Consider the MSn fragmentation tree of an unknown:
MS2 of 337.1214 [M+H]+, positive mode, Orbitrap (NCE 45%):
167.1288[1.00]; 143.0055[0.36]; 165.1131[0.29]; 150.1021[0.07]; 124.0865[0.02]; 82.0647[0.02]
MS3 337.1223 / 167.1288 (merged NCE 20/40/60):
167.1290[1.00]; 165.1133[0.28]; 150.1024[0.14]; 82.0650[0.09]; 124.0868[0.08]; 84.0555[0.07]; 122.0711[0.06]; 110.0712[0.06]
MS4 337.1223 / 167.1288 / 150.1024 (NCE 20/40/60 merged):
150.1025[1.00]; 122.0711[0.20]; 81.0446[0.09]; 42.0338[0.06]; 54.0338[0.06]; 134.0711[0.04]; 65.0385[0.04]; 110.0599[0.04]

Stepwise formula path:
C16H19ClFN4O+, minus C8H4ClFO gives C8H15N4+, minus H3N gives C8H12N3+
What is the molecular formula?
C16H18ClFN4O
Proposed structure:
Cc1nc(C2CCN(C(=O)Cc3c(F)cccc3Cl)CC2)n[nH]1
Name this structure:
2-(2-CHLORO-6-FLUOROPHENYL)-1-[4-(5-METHYL-4H-1,2,4-TRIAZOL-3-YL)PIPERIDIN-1-YL]ETHAN-1-ONE
